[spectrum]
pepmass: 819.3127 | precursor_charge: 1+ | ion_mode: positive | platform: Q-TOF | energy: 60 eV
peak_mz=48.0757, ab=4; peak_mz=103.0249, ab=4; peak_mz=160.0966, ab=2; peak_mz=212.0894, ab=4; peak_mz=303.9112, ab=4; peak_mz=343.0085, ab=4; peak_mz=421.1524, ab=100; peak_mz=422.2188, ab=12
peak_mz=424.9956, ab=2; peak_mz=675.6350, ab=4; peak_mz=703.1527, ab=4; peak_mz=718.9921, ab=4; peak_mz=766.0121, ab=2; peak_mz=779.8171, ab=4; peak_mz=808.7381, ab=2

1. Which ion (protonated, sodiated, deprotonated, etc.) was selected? [2M+Na]+
2. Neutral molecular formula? C20H23ClN6O
